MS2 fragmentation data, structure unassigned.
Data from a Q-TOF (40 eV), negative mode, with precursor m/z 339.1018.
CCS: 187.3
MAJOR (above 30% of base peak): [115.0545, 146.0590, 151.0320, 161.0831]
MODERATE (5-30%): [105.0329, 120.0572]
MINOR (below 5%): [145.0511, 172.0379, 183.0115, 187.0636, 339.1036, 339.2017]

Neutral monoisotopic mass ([M-H]-): 339.1018 + 1.0073 = 340.1091 Da
Of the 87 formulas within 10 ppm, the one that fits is C18H17ClN4O (0.0 ppm, RDBE 12).
Explaining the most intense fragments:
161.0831 C8H9N4-, loss of C10H7ClO
151.0320 C9H8Cl-, loss of C9H8N4O
115.0545 C9H7-, loss of C9H9ClN4O
Our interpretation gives 4-chloro-N-{1,3-dimethyl-1H-pyrazolo[3,4-b]pyridin-5-yl}-2,3-dihydro-1H-indene-1-carboxamide (C18H17ClN4O): Cc1nn(C)c2ncc(NC(=O)C3CCc4c(Cl)cccc43)cc12
